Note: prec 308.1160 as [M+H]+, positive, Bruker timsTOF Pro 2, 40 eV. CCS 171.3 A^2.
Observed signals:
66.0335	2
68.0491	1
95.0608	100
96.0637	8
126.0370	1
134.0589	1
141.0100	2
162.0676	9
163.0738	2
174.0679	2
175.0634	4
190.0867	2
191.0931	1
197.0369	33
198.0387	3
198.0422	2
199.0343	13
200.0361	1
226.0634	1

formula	C15H18ClN3O2
smiles	Cc1n[nH]cc1CNCCc1cc(Cl)c2c(c1)OCCO2
name	[2-(8-chloro-2,3-dihydro-1,4-benzodioxin-6-yl)ethyl][(3-methyl-1H-pyrazol-4-yl)methyl]amine
